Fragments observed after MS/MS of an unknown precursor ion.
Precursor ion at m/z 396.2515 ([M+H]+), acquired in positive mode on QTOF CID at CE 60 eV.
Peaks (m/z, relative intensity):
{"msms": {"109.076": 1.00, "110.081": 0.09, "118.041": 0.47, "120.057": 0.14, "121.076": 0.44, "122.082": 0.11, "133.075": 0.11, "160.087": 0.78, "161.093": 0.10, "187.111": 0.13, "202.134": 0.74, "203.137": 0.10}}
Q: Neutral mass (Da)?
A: 395.2434
Q: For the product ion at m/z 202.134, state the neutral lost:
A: C9H14N4O
Q: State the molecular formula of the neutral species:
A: C21H29N7O
Q: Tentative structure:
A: CC(C)c1cc(C(=O)N2CC(N)C(c3nccn3C)C2)c2cnn(C(C)C)c2n1
